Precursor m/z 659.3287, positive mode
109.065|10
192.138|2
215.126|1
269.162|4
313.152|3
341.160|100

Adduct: [2M+Na]+
Neutral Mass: 318.1692
Formula: C16H22N4O3
Precursor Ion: C32H44N8NaO6+
Smiles: CCc1ccc(CN2CCC(n3cc(C(=O)OC)nn3)CC2)o1
Instrument: Bruker timsTOF Pro 2
Collision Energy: 40 eV
Ccs: 280.7
